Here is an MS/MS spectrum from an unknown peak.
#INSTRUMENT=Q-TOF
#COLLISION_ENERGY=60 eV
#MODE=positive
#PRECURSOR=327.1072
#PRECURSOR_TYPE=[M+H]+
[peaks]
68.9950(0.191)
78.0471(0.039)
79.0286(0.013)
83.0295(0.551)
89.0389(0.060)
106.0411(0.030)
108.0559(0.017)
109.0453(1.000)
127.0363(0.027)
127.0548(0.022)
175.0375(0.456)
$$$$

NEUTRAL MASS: 326.0991
PRECURSOR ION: C14H14F3N4O2+
FRAGMENTS: 175.0375 C8H6F3O+, 89.0389 C7H5+, 68.9950 CF3+
FORMULA: C14H13F3N4O2
RDBE: 9
GROUPS: amide; aniline nitrogen; benzene ring; trifluoromethyl
SMILES: C(F)(F)(F)Oc1cccc(CN(C)c2ccc(C(N)=O)nn2)c1
NAME: 6-[methyl({[3-(trifluoromethoxy)phenyl]methyl})amino]pyridazine-3-carboxamide
